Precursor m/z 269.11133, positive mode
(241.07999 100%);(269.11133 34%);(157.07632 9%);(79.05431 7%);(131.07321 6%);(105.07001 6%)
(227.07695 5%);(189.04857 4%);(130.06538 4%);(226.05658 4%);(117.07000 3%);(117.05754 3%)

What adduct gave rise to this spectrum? [M+H-H2O]+. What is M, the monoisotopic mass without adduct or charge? 286.1140. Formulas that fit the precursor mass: C8H20ClFN6S (+1.2 ppm), C13H19FN2O2S (-1.8 ppm), C16H18N2OS (+2.2 ppm), C21H15F (-4.1 ppm); 15 CHNOPSFCl formulas within 5 ppm. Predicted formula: C16H18N2OS. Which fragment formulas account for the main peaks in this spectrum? 241.07999 C14H13N2S+, 105.07001 C8H9+, 79.05431 C6H7+. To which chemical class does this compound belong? Carbonyl compounds. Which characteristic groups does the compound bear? ketone, benzene ring, thiazole. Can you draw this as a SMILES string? Cc1ccc(C(=O)Cn2c3c(sc2=N)CCCC3)cc1. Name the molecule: pifithrin. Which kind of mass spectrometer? Orbitrap ID-X. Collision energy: NCE 60.
